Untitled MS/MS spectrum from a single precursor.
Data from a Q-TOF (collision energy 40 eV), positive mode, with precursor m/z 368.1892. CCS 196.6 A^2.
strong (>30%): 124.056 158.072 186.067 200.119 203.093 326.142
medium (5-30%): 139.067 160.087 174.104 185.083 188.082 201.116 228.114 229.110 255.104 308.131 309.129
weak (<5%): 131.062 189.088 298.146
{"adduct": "[M+H]+", "formula": "C20H22FN5O", "smiles": "CC(NC(=O)c1cc(C2CC2)nc2c1cnn2C(C)C)c1ncccc1F"}
